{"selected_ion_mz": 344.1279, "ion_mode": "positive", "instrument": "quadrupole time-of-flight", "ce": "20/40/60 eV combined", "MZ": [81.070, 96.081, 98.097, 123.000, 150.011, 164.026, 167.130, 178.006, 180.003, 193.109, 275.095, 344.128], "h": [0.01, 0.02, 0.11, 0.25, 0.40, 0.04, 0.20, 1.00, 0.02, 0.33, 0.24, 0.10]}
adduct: [M+H]+
neutral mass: 343.1200
precursor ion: C17H19ClN5O+
formula: C17H18ClN5O
rdbe: 11
smiles: C1(Cn2ccnn2)CCCN(C(=O)c2[nH]c3ccccc3c2Cl)C1
